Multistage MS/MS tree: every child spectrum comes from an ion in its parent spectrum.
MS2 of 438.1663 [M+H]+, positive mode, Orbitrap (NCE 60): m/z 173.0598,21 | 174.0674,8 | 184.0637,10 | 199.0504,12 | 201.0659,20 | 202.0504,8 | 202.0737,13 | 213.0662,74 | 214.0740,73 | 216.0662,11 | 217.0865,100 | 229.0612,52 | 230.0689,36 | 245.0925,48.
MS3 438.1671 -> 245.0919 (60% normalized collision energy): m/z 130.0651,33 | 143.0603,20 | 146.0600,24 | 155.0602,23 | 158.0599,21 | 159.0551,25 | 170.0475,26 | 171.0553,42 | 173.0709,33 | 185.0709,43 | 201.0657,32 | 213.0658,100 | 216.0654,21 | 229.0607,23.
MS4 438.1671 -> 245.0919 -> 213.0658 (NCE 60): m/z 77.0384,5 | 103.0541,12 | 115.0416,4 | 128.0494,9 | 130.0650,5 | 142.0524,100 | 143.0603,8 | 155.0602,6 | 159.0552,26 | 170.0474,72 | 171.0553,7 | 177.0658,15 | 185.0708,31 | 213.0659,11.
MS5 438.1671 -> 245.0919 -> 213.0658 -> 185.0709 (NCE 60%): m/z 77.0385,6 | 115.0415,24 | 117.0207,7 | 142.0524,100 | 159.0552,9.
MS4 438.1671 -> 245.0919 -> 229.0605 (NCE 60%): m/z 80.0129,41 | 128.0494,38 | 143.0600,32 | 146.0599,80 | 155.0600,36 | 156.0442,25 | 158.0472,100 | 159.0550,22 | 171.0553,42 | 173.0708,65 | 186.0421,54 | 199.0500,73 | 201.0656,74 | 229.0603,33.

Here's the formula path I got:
C23H24N3O6+ -(C10H11NO3)-> C13H13N2O3+ -(CH4O)-> C12H9N2O2+ -(CO)-> C11H9N2O+
C23H24N3O6+ -(C10H11NO3)-> C13H13N2O3+ -(CH4)-> C12H9N2O3+
{"formula": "C23H23N3O6", "smiles": "COc1ccc(-c2ccc(=O)n(CC(=O)NC(Cc3ccccc3)C(=O)O)n2)cc1OC"}
